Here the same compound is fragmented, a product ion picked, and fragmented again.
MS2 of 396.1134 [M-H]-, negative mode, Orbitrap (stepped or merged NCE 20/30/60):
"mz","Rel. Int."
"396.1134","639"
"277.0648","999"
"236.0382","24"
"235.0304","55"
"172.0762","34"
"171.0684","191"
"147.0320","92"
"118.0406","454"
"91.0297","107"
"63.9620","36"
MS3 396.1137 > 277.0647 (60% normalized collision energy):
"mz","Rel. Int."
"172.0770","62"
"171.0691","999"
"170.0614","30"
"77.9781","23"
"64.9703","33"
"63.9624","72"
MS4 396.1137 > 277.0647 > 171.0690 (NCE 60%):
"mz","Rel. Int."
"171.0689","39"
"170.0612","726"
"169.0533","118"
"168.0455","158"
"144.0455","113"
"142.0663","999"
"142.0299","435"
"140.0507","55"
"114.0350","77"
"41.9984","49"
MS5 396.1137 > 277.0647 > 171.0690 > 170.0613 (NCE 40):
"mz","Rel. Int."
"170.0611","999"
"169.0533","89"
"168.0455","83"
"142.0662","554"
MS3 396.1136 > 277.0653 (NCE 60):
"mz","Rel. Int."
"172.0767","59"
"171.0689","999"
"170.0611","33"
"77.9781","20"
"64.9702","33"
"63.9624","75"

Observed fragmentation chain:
C19H18N5O3S- -(C6H5N3)-> C13H13N2O3S- -(C2H4NO2S)-> C11H9NO- -(H)-> C11H8NO-
Formula	C19H19N5O3S
Smiles	CC(NS(=O)(=O)c1cc2c3c(c1)CC(=O)N3CCC2)c1nnc2ccccn12
